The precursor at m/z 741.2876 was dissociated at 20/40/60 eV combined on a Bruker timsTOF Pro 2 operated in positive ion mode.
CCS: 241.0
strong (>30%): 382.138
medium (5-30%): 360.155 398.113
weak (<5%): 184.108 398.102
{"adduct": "[2M+Na]+", "formula": "C18H21N3O5", "fragments": "382.138 C18H21N3NaO5+, 184.108 C8H14N3O2+", "smiles": "COC1CC(c2nc(C)no2)N(C(=O)CCc2cccc3c2OCO3)C1"}
